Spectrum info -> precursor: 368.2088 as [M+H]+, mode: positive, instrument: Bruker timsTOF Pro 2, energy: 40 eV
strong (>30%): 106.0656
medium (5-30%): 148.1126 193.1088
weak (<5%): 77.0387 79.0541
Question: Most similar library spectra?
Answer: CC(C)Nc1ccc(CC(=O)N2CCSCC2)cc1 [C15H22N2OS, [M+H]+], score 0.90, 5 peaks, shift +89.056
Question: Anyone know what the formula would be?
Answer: C20H25N5O2
Question: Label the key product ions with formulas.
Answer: 193.1088 C9H13N4O+; 148.1126 C10H14N+; 106.0656 C7H8N+; 77.0387 C6H5+
Question: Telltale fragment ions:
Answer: 77.0387 = phenyl
Question: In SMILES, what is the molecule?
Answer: Cc1nc(C#N)c(N2CCN(C(=O)CN(c3ccccc3)C(C)C)CC2)o1
